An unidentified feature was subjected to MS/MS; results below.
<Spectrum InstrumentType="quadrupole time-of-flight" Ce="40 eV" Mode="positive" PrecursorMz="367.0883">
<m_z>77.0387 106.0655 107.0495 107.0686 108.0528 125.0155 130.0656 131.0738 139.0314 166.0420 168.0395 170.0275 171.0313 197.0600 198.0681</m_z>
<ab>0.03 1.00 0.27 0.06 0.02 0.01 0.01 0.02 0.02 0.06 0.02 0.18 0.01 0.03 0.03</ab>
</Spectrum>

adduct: [M+H]+
formula: C17H19ClN2O3S
smiles: NS(=O)(=O)c1ccc(CN2CCOC(c3ccc(Cl)cc3)C2)cc1
name: 4-{[(2S)-2-(4-chlorophenyl)morpholin-4-yl]methyl}benzene-1-sulfonamide
